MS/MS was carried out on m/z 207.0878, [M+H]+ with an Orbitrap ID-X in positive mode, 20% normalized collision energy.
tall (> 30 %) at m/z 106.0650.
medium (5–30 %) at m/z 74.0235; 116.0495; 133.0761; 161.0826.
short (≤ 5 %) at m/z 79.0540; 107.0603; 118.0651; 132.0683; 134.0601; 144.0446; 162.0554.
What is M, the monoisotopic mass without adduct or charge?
206.0804
Composition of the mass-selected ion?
C9H11N4O2+
Fragment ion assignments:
161.0826 C8H9N4+; 116.0495 C8H6N+; 74.0235 C2H4NO2+
Can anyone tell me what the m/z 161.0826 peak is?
C8H9N4+
Mass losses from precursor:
CH2O2 (formic acid (or H2O + CO)) to 161.0826
Top-ranked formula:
C9H10N4O2
Sum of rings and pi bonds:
7
What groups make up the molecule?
carboxylic acid, primary amine, benzene ring
Putative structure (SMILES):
[N-]=[N+]=Nc1ccc(CC(N)C(=O)O)cc1
Name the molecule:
4-Azido-L-phenylalanine
